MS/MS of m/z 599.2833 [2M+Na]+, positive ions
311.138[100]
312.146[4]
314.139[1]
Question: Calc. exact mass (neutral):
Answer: 288.1474
Question: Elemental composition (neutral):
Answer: C16H20N2O3
Question: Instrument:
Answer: Bruker timsTOF Pro 2
Question: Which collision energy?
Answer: 40 eV
Question: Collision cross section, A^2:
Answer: 247.3
